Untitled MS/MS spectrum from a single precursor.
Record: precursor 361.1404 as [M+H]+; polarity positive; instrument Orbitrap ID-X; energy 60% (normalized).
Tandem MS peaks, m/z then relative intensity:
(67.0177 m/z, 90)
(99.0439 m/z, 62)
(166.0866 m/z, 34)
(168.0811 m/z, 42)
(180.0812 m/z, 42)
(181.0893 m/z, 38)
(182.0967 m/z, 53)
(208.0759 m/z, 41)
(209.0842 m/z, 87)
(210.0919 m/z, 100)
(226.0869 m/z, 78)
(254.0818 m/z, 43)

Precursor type [M+H]+; M(neutral) = 361.1404 - 1.0073 = 360.1331 Da.
Mass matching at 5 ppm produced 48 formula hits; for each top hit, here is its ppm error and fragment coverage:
C11H20N8O4S +0.8 ppm, 100%
C19H16N6O2 -1.0 ppm, 94%
C10H18FN10O2P -1.3 ppm, 94%
C18H20N2O6 +2.7 ppm, 100%
C16H17FN6O3 -4.1 ppm, 100%
Equal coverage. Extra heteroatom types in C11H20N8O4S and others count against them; C18H20N2O6 stands (+2.7 ppm, RDBE 10).
MS2 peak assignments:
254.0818 C15H12NO3+, loss of C3H9NO3
226.0869 C14H12NO2+, loss of C4H9NO4
210.0919 C14H12NO+, loss of C4H9NO5
168.0811 C12H10N+, loss of C6H11NO6
166.0866 C9H12NO2+, loss of C9H9NO4
99.0439 C5H7O2+, loss of C13H14N2O4
67.0177 C4H3O+, loss of C14H18N2O5
Substructure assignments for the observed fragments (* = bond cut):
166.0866 *C1=C(C)NC(C)=C(C(=O)OC)C1*
99.0439 *C(C)=C(*)C(=O)OC
Result: nitrendipine | C18H20N2O6 | O=C(OCC)C1=C(C)NC(C)=C(C(=O)OC)C1c1cccc([N+](=O)[O-])c1
Likely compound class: Pyridines and derivatives / Hydropyridines
